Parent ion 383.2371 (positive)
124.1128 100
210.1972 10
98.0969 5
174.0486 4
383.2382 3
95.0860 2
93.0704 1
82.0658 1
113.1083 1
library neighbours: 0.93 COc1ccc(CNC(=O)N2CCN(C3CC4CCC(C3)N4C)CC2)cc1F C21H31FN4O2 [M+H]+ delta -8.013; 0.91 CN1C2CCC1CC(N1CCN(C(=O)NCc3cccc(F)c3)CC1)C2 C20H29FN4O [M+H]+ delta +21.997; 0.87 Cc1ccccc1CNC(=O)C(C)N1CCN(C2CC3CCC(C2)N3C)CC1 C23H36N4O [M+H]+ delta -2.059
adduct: [M+H]+
neutral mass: 382.2293
formula: C18H28F2N6O
fragments: 210.1972 C12H24N3+; 174.0486 C6H6F2N3O+; 124.1128 C8H14N+; 98.0969 C6H12N+
rdbe: 7
smiles: CN1C2CCC1CC(N1CCN(C(=O)Nc3ccn(CC(F)F)n3)CC1)C2
instrument: Bruker timsTOF Pro 2
collision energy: 40 eV
ccs: 179.1
